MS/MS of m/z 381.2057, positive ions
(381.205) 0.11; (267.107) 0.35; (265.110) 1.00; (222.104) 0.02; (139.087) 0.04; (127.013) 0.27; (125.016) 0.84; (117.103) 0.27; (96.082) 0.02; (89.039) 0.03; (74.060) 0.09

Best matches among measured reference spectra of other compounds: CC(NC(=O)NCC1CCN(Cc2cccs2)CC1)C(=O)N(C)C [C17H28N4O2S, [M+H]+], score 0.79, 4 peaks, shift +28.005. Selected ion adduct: [M+H]+. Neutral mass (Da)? 380.1979. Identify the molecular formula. C19H29ClN4O2. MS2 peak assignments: 265.110 C14H18ClN2O+; 125.016 C7H6Cl+; 117.103 C5H13N2O+. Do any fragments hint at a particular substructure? 125.016 = chlorobenzyl. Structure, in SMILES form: CNC(=O)CCN(C)C(=O)NCC1CCN(Cc2ccccc2Cl)CC1. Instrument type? Bruker timsTOF Pro 2. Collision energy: stepped 20/40/60 eV. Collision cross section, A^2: 188.3.
